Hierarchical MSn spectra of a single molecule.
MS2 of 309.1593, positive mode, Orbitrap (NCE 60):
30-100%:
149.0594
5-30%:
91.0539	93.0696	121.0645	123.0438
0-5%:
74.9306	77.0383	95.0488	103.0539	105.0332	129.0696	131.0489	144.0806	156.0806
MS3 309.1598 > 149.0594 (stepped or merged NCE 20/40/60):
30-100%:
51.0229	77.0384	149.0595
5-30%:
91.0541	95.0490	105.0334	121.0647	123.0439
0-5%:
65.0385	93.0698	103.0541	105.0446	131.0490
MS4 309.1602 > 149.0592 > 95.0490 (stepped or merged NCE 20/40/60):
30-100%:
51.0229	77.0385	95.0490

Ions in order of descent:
C19H21N2O2+ -(C10H12N2)-> C9H9O2+ -(C3H2O)-> C6H7O+
Precursor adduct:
[M+H]+
Which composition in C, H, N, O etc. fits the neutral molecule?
C19H20N2O2
Putative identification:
N-(2,3-dihydro-1,4-benzodioxin-6-ylmethyl)-2-(1H-indol-3-yl)ethanamine
Canonical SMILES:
C(Cc1c[nH]c2ccccc12)NCc1ccc2c(c1)OCCO2
